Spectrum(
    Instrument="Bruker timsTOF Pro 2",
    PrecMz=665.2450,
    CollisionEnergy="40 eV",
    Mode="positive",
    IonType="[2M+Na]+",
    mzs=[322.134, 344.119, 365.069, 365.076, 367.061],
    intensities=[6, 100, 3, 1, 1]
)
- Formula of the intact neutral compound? C16H17F2N3O2
